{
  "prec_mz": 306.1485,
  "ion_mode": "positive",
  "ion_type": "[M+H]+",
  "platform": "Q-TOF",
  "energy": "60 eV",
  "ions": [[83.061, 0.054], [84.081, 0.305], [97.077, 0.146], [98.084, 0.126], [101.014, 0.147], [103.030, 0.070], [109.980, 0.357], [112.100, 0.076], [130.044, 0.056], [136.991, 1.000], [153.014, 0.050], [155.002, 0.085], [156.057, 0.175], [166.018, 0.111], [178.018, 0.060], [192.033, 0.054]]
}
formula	C15H20ClN5
smiles	CCN1CCN(C2CN(c3ncc(C#N)cc3Cl)C2)CC1
